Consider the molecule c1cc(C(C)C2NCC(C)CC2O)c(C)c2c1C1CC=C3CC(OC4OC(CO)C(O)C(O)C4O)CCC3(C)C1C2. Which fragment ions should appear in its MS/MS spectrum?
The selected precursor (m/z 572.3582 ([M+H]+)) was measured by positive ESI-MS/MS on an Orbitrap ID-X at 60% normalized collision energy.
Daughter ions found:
strong (>30%): 84.080 [C5H10N+] 114.091 [C6H12NO+]
medium (5-30%): 67.054 [C5H7+] 69.033 [C4H5O+] 85.028 [C4H5O2+] 85.064 [C5H9O+] 124.112 [C8H14N+] 131.085 [C10H11+] 133.101 [C10H13+] 145.101 [C11H13+] 157.101 [C12H13+] 159.117 [C12H15+] 169.101 [C13H13+] 171.117 [C13H15+] 277.195 [C21H25+] 457.259 [C27H37O6+]
